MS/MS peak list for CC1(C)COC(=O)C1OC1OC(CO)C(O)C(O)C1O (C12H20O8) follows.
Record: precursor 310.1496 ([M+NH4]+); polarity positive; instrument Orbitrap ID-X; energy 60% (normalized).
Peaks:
mid-size peaks (5-30%): 57.033, 61.028, 81.033, 85.065, 97.028. big peaks (30-100%): 43.018, 57.070, 67.054, 69.033, 85.028, 95.049, 113.059.
